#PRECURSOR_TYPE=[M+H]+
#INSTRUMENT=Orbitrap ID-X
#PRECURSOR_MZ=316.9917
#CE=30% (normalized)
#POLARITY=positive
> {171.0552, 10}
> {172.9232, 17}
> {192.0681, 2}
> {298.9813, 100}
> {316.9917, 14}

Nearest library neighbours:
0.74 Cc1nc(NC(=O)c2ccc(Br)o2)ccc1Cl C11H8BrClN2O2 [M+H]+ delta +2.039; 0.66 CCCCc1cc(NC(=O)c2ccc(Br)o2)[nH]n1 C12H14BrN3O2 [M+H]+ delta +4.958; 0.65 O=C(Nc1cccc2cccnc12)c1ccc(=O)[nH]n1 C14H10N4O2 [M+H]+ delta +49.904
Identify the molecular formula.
C14H9BrN2O2
Which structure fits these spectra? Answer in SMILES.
O=C(Nc1cccc2cccnc12)c1ccc(Br)o1
What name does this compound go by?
5-bromo-N-(quinolin-8-yl)furan-2-carboxamide
